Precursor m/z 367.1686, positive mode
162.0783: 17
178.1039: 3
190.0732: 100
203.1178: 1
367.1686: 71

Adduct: [M+H]+
Formula: C19H19FN6O
Fragments: 190.0732 C8H8N5O+
Smiles: c1(N(C)CC(=O)N2CC=C(c3ccccc3F)CC2)ncnc2nc[nH]c12
Instrument: Bruker timsTOF Pro 2
Collision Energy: 20 eV
Ccs: 189.6
